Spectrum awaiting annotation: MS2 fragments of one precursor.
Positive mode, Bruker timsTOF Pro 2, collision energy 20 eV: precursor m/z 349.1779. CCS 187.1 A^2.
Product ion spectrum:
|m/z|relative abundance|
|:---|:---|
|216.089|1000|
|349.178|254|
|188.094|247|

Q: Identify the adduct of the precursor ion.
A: [M+H]+
Q: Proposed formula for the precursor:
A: C19H21N6O+
Q: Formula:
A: C19H20N6O
Q: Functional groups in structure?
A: amide; benzene ring; imidazole; pyrimidine
Q: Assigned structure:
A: O=C(CNc1ncnc2c1ncn2C1CC1)N1CCCc2ccccc21
